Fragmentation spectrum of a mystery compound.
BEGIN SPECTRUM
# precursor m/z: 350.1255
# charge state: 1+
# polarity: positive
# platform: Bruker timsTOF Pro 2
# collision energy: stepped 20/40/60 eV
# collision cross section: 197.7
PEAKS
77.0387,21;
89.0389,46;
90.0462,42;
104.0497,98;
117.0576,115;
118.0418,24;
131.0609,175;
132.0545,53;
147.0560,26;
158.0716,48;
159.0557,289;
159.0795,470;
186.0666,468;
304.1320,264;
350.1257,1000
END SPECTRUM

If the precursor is [M+H]+, then M = 350.1255 - 1.0073 = 349.1182 Da.
The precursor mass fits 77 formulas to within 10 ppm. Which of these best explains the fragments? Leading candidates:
C15H16FN5O4 -1.2 ppm, 100%
C18H15N5O3 +2.1 ppm, 100%
C16H20N3O4P -2.6 ppm, 100%
C17H20ClN3O3 -3.1 ppm, 100%
Equal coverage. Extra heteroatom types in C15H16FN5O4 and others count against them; C18H15N5O3 stands (+2.1 ppm, RDBE 14).
Assigned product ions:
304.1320 C18H16N4O+, loss of a nitro radical (NO2)
186.0666 C10H8N3O+, loss of C8H8N2O2
159.0557 C9H7N2O+, loss of C9H9N3O2
158.0716 C9H8N3+, loss of C9H8N2O3
131.0609 C8H7N2+, loss of C10H9N3O3
117.0576 C8H7N+, loss of C10H9N4O3
104.0497 C7H6N+, loss of C11H10N4O3
Interpreted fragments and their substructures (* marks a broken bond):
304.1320 *c1ccc2c(c1)CCN2C(=O)c1ccc(-n2cncn2)c(C)c1
186.0666 *C(=O)c1ccc(-n2cncn2)c(C)c1
158.0716 *c1ccc(-n2cncn2)c(C)c1
117.0576 *c1ccc2c(c1)CCN2*
Everything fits Cc1cc(C(=O)N2CCc3cc([N+](=O)[O-])ccc32)ccc1-n1cncn1, a C18H15N5O3 molecule.
